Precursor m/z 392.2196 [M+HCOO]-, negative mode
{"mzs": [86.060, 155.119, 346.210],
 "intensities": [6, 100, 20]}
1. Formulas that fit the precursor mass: C19H29N3O3 (+1.5 ppm), C18H34ClNO3 (-3.8 ppm), C19H29F4N (-6.4 ppm), C15H25N9O (+9.2 ppm); 19 CHNOPSFCl formulas within 10 ppm
2. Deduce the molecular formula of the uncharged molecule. C19H29N3O3
3. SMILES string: CCNC(=O)C1CCCN(C(=O)NCc2ccccc2OC(C)C)C1
4. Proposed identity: N3-ethyl-N1-{[2-(propan-2-yloxy)phenyl]methyl}piperidine-1,3-dicarboxamide
5. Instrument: Bruker timsTOF Pro 2
6. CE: stepped 20/40/60 eV
7. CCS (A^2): 196.4
